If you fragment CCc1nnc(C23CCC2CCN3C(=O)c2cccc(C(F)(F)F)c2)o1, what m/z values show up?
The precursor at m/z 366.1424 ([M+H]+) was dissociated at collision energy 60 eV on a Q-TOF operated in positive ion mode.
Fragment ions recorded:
+++, 30-100%	145.0267 173.0216
++, 5-30%	173.0335
+, 0-5%	95.0298
CCS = 185.1
